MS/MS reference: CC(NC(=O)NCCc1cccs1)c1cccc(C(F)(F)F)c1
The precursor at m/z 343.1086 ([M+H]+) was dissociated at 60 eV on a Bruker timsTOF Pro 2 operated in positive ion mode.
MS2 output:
strong (>30%): 111.027 [C6H7S+] 133.045 [C9H6F+] 153.052
medium (5-30%): 67.054 77.039 [C6H5+] 127.036 173.059 [C9H8F3+]
weak (<5%): 113.022
Ion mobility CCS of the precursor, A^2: 170.9
